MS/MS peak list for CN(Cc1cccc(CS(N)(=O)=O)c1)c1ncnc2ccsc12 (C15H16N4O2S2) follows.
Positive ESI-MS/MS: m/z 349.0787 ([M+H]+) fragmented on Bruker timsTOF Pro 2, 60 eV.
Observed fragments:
104.063	1.000 C8H8+
164.029	0.828 C7H6N3S+
103.055	0.641 C8H7+
78.047	0.431 C6H6+
120.081	0.256 C8H10N+
77.040	0.163 C6H5+
91.055	0.129 C7H7+
137.017	0.110 C6H5N2S+
269.098	0.082 C15H15N3S+
93.070	0.074 C7H9+
119.073	0.071 C8H9N+
135.002	0.053 C6H3N2S+
136.010	0.052 C6H4N2S+
110.006	0.038
80.050	0.036
166.044	0.028 C7H8N3S+
236.118	0.023
254.076	0.021 C14H12N3S+
118.066	0.021 C8H8N+
235.111	0.020
CCS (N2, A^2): 169.8
